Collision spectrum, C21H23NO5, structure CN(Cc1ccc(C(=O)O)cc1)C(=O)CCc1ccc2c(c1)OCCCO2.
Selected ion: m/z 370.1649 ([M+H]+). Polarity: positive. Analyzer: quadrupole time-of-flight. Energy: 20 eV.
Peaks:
370.165	999
166.087	884
163.076	557
352.155	260
148.076	209
205.087	181
135.045	104
310.144	69
177.092	23
CCS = 191.9
